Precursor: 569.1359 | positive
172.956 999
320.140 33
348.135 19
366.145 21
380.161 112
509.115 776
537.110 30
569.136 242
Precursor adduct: [M+H]+. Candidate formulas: C29H21ClF4N4O2 (-0.5 ppm), C28H26Cl2N4O5 (+1.1 ppm), C28H34Cl2O4S2 (+1.9 ppm); 420 CHNOPSFCl formulas within 5 ppm. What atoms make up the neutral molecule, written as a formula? C28H26Cl2N4O5. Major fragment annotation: 509.115 C26H23Cl2N4O3+; 380.161 C21H22N3O4+; 172.956 C7H3Cl2O+. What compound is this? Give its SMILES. COC(=O)C(Cc1ccc(-n2c(=O)c3cc(N(C)C)ccc3n(C)c2=O)cc1)NC(=O)c1c(Cl)cccc1Cl. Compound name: Carotegrast methyl. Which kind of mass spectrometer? Orbitrap ID-X. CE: 20% (normalized).
